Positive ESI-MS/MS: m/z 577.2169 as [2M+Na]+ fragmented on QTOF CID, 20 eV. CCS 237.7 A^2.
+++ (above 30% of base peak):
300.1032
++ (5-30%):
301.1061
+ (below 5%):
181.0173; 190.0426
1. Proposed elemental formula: C15H19NO2S
2. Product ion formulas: 300.1032 C15H19NNaO2S+
3. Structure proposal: Cc1ccc(C)c(CS(=O)Cc2nc(C)c(C)o2)c1
